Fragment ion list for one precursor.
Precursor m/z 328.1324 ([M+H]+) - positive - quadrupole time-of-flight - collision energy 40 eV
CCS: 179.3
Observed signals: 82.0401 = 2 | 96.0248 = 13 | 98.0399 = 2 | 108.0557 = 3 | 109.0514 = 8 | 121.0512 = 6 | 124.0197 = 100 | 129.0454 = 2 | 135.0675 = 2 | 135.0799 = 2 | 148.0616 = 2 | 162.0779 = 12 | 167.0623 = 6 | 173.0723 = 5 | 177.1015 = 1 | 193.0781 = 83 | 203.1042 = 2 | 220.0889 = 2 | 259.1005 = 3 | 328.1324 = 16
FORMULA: C15H14FN7O
GROUPS: amide, aniline nitrogen, pyridine, piperazine, aryl fluoride
SMILES: O=C(c1ccncc1F)N1CCN(c2cncc3ncnn23)CC1
